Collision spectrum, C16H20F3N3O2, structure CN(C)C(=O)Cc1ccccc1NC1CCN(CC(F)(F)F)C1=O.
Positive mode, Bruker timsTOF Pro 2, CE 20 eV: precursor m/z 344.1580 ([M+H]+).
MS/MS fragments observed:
112.037=2 = C3H5F3N+
132.081=5 = C9H10N+
160.076=22
205.133=2 = C12H17N2O+
271.105=6 = C13H14F3N2O+
299.100=100 = C14H14F3N2O2+
344.158=27 = C16H21F3N3O2+
